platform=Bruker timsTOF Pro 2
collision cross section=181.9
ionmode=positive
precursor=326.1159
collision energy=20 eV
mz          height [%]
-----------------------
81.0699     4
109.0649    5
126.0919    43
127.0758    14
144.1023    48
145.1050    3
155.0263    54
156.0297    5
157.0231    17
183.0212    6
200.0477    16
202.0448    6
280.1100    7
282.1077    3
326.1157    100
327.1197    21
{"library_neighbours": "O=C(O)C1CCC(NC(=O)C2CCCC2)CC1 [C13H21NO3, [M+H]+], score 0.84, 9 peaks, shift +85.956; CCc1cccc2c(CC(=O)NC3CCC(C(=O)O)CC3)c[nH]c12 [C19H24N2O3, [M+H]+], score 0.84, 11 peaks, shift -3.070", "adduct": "[M+H]+", "formula": "C16H20ClNO4", "precursor_ion": "C16H21ClNO4+", "fragments": "155.0263 C8H8ClO+; 144.1023 C7H14NO2+; 126.0919 C7H12NO+", "groups": "carboxylic acid, amide, methoxy, benzene ring, aryl chloride", "name": "4-[2-(5-chloro-2-methoxyphenyl)acetamido]cyclohexane-1-carboxylic acid", "smiles": "COc1ccc(Cl)cc1CC(=O)NC1CCC(C(=O)O)CC1"}
